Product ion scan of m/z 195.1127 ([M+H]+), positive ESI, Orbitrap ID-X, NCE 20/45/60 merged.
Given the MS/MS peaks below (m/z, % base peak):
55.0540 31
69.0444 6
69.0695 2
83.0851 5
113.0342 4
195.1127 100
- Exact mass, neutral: 194.1055
- What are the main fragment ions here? 113.0342 C4H5N2O2+, 83.0851 C6H11+, 69.0444 C3H5N2+, 55.0540 C4H7+
- Provide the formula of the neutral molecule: C10H14N2O2
- Total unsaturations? 5
- Functional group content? carboxylic acid, pyrazole
- Structure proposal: O=C(O)c1cn[nH]c1C1CCCCC1
